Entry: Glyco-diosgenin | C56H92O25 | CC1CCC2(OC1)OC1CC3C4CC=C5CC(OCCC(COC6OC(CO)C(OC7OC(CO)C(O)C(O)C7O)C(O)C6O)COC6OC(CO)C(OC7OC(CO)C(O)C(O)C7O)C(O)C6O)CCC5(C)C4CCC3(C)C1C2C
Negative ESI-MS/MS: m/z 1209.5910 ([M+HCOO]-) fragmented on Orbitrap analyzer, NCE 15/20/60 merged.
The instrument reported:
 ProductMz   Relative
---------------------
    71.013        100
    89.024         94
   101.024         71
   113.024         58
    85.029         49
  1163.578         45
